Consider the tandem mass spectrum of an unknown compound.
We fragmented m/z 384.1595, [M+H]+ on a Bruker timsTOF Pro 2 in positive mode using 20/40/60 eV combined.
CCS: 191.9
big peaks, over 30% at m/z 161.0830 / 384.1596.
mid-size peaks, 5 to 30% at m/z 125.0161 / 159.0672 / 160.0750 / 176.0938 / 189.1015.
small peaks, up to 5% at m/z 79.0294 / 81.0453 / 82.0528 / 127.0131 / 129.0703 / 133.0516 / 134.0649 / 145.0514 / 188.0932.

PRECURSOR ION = C20H23ClN5O+
DIAGNOSTIC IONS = 125.0161 = chlorobenzyl
FORMULA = C20H22ClN5O
RDBE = 12
GROUPS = aniline nitrogen, benzene ring, aryl chloride
SMILES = Clc1ccc(C2(CNc3ccc4nnc(C5CC5)n4n3)CCOCC2)cc1
